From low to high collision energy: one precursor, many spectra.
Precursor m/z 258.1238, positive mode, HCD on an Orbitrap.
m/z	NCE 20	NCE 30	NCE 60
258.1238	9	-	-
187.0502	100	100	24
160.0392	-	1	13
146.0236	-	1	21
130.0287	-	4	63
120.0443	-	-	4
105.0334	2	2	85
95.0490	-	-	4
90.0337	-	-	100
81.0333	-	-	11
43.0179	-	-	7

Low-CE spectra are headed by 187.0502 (C10H7N2O2+); high-CE spectra are headed by 90.0337 (C6H4N+).
What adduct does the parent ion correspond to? [M+H]+. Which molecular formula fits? C14H15N3O2. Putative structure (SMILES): Cc1nnc(-c2ccccc2C(=O)N2CCCC2)o1. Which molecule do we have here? 2-methyl-5-[2-(pyrrolidine-1-carbonyl)phenyl]-1,3,4-oxadiazole.
